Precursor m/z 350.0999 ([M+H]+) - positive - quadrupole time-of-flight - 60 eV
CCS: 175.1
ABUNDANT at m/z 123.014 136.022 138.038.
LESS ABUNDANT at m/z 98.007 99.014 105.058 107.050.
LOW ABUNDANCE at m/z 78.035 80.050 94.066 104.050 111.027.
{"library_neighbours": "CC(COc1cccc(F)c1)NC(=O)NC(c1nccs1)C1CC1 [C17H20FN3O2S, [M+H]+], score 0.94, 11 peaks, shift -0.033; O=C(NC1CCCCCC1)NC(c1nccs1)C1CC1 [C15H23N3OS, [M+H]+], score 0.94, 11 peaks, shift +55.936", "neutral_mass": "349.0919", "formula": "C16H19N3O2S2", "precursor_ion": "C16H20N3O2S2+", "smiles": "CS(=O)c1ccc(CNC(=O)NC(c2nccs2)C2CC2)cc1"}
